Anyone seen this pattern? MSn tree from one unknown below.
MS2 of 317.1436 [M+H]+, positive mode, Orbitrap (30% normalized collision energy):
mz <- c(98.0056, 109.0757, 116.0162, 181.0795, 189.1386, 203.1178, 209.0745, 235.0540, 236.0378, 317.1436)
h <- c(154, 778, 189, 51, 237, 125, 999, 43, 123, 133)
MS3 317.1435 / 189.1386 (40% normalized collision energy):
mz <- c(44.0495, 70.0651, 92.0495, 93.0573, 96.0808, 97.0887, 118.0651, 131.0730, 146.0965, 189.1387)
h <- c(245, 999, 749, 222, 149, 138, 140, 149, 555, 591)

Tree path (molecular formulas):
C16H21N4OS+, minus C4H4N2OS gives C12H17N2+
Question: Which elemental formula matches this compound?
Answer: C16H20N4OS
Question: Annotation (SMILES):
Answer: C(c1cscn1)N1CCCC(C(=O)Nc2cccc(C)n2)C1
